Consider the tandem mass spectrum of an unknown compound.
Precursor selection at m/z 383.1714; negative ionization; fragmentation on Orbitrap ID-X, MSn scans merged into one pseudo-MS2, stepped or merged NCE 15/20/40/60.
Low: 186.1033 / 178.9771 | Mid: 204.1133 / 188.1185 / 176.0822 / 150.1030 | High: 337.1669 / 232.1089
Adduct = [M+HCOO]-
Neutral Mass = 338.1743
Precursor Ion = C20H23N4O4-
Fragments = 337.1669 C19H21N4O2-; 232.1089 C12H14N3O2-; 150.1030 C8H12N3-
Neutral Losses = CH2O2 (formic acid from the adduct) to 337.1669
Formula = C19H22N4O2
Rdbe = 11
Groups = amide; lactam; benzene ring; pyrazole
Smiles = O=C(Nc1cc(C2CCCC2)[nH]n1)C1CC(=O)N(c2ccccc2)C1
